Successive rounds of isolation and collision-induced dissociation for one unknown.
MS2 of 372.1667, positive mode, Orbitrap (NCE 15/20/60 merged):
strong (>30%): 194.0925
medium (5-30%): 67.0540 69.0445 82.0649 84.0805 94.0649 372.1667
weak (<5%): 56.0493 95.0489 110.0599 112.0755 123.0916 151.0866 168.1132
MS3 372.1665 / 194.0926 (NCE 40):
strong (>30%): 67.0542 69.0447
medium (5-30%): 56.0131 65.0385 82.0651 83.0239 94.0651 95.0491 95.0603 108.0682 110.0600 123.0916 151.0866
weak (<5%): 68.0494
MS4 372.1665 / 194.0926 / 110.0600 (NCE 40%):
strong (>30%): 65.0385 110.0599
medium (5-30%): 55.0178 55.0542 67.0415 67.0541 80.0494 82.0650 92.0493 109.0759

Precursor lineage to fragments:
C18H22N5O4+, minus C9H10N2O2 gives C9H12N3O2+, minus C3H4N2O gives C6H8NO+
Which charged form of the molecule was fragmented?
[M+H]+
Composition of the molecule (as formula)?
C18H21N5O4
2D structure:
Cc1noc(C2CCN(C(=O)Nc3ccc4c(c3)NC(=O)C(C)O4)CC2)n1
